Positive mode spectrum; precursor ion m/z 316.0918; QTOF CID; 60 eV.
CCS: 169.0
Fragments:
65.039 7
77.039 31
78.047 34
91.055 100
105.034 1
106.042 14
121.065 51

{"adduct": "[M+H]+", "precursor_ion": "C16H15FN3OS+", "formula": "C16H14FN3OS", "groups": "methoxy, thioether, benzene ring, aryl fluoride", "smiles": "COc1cccc(CSc2nnc(-c3ccccc3F)[nH]2)c1"}
